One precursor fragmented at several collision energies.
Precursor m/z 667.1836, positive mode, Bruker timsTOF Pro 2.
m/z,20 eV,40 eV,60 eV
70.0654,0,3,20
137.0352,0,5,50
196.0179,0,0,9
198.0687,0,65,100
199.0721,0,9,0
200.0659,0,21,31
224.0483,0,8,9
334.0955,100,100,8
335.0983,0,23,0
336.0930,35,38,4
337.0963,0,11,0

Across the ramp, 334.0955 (C16H17ClN3O3+) is the base peak at the low end and 198.0687 (C10H13ClNO+) at the high end.
- How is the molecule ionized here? [2M+H]+
- Note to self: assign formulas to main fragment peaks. 334.0955 C16H17ClN3O3+; 198.0687 C10H13ClNO+; 137.0352 C6H5N2O2+; 70.0654 C4H8N+
- What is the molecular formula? C16H16ClN3O3
- Any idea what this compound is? 5-[3-(3-chlorophenoxy)pyrrolidine-1-carbonyl]-1H-pyrrole-3-carboxamide
- SMILES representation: NC(=O)c1c[nH]c(C(=O)N2CCC(Oc3cccc(Cl)c3)C2)c1
